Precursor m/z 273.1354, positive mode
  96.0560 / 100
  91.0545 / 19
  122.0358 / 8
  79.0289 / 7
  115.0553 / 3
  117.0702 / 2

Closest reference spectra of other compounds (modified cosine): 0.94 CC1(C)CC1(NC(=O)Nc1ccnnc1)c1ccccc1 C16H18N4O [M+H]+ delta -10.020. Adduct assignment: [M+H]+. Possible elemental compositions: C14H16N4O2 (+2.9 ppm), C11H20ClF3N2 (+5.2 ppm), C11H20N4O2S (-9.5 ppm); 19 CHNOPSFCl formulas within 10 ppm. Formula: C14H16N4O2. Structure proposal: c1cnnc(NC(=O)NC(CO)Cc2ccccc2)c1. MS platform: Bruker timsTOF Pro 2. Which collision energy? 60 eV. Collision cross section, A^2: 162.3.
